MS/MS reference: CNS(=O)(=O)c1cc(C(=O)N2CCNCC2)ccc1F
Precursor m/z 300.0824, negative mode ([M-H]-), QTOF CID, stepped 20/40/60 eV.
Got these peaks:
89.0277 22
104.0503 39
131.0370 21
132.0442 39
187.0871 173
189.1032 621
253.0655 848
300.0827 999
